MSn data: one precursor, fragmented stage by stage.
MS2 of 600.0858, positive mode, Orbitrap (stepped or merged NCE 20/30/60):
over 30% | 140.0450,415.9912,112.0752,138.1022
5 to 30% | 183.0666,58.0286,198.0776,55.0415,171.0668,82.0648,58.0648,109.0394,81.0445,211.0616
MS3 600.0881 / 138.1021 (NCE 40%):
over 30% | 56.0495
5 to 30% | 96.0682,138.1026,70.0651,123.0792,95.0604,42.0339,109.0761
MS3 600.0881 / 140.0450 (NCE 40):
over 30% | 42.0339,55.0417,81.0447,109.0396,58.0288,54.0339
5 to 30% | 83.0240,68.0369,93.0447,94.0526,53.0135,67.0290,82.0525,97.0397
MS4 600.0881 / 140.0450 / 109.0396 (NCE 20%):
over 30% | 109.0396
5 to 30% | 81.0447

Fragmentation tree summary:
C24H24BrClN9O3+, minus C17H12BrClN6O3 gives C7H12N3+
adduct	[M]+
formula	C24H24BrClN9O3+
name	Tarloxotinib
smiles	Cn1cnc([N+](=O)[O-])c1C[N+](C)(C)CC=CC(=O)Nc1cc2c(Nc3ccc(Cl)c(Br)c3)ncnc2cn1
